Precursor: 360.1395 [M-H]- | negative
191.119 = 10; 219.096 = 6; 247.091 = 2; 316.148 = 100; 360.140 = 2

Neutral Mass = 361.1460
Formula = C18H23N3O3S
Fragments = 316.148 C17H22N3OS-; 191.119 C11H15N2O-
Neutral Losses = CO2 (carbon dioxide) to 316.148
Smiles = CC(C)c1noc(C23CCCC2CN(Cc2ccsc2C(=O)O)C3)n1
Instrument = Bruker timsTOF Pro 2
Collision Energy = 20 eV
Ccs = 216.7
